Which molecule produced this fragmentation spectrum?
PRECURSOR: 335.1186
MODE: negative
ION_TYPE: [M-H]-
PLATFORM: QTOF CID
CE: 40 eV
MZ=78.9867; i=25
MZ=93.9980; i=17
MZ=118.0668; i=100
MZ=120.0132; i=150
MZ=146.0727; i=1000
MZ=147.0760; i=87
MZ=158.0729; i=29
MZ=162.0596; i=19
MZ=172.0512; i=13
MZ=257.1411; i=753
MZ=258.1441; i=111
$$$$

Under [M-H]-, neutral M equals 335.1186 + 1.0073 = 336.1259 Da.
Even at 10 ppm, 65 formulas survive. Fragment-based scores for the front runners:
C15H20N4O3S +0.8 ppm, 95%
C13H22FN2O5P +2.5 ppm, 95%
C12H21FN4O4S -2.6 ppm, 98%
C11H24F3N2O2PS +3.1 ppm, 96%
C9H21N8O2PS +3.9 ppm, 95%
C15H20N4O3S or C12H21FN4O4S? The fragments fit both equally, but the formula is C15H20N4O3S (+0.8 ppm, RDBE 8).
Fragment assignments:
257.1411 C14H17N4O-, loss of CH2O2S
146.0727 C8H8N3-, loss of C7H11NO3S
120.0132 C3H6NO2S-, loss of C12H13N3O
Solution: 1-methanesulfonyl-N-(3-methyl-1H-indazol-6-yl)piperidine-3-carboxamide (C15H20N4O3S), SMILES Cc1n[nH]c2cc(NC(=O)C3CCCN(S(C)(=O)=O)C3)ccc12.
